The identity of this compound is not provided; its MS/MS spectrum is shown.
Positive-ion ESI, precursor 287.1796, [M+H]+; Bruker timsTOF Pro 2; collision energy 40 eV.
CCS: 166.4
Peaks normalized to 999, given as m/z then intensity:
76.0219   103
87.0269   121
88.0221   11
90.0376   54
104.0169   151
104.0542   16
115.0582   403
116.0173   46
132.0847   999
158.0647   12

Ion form [M+H]+; neutral M computed as 287.1796 - 1.0073 = 286.1723.
We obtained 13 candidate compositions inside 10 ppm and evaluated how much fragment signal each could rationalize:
C14H26N2O2S +2.9 ppm, 99%
C7H23FN8OS +8.3 ppm, 96%
C9H24F2N6S -9.8 ppm, 88%
Assigned: C14H26N2O2S; ppm error +2.9; rings + double bonds 3.
Observed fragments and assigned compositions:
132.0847 C6H14NS+, loss of C8H13NO2
116.0173 C4H6NOS+, loss of C10H21NO
115.0582 C6H11S+, loss of C8H16N2O2
104.0169 C3H6NOS+, loss of C11H21NO
90.0376 C3H8NS+, loss of C11H19NO2
87.0269 C4H7S+, loss of C10H20N2O2
76.0219 C2H6NS+, loss of C12H21NO2
Observed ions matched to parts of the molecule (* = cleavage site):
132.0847 *N1CCSCCC1C
115.0582 *CCSCCC(*)C
We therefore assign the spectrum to CC1CC(NC(=O)N2CCSCCC2C)CC(C)O1, a compound of formula C14H26N2O2S.
